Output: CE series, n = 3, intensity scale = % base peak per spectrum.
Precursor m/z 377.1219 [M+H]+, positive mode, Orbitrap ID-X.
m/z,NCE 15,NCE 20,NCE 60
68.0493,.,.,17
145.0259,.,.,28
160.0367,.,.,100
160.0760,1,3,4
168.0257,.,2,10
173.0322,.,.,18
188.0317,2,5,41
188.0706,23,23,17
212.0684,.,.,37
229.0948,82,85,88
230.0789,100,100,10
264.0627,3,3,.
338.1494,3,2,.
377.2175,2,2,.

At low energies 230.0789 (C11H11F3NO+) dominates the spectrum; 160.0367 (C7H5F3N+) does so at high energies.
Interpreted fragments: 230.0789 C11H11F3NO+, 212.0684 C11H9F3N+, 188.0317 C8H5F3NO+, 160.0367 C7H5F3N+, 145.0259 C7H4F3+, 68.0493 C4H6N+. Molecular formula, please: C18H15F3N4O2. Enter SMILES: O=C(CCCn1nnc2ccccc2c1=O)Nc1ccc(C(F)(F)F)cc1.
